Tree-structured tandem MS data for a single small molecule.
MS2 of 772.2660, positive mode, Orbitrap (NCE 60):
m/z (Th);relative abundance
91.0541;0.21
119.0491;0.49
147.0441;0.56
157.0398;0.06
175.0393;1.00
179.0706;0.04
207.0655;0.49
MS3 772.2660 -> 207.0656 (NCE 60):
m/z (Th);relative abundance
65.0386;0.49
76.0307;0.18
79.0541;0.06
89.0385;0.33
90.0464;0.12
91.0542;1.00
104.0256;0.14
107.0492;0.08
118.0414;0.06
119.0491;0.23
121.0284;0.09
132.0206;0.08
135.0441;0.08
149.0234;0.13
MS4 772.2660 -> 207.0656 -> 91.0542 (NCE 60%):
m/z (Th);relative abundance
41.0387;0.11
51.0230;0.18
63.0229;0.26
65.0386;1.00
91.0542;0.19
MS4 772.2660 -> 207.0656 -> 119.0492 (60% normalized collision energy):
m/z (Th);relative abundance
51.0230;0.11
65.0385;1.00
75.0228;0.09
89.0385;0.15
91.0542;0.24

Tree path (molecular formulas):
C34H46NO19+ -(C23H35NO15)-> C11H11O4+ -(C4H4O4)-> C7H7+
C34H46NO19+ -(C23H35NO15)-> C11H11O4+ -(C3H4O3)-> C8H7O+
adduct	[M+NH4]+
formula	C34H42O19
class	Cinnamic acids and derivatives / Hydroxycinnamic acids and derivatives
np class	Shikimates and Phenylpropanoids / Phenylpropanoids (C6-C3)
smiles	COc1cc(C=CC(=O)OCC2OC(OC3(CO)OC(CO)C(O)C3OC(=O)C=Cc3cc(OC)c(O)c(OC)c3)C(O)C(O)C2O)cc(OC)c1O
name	3',6-Disinapoylsucrose
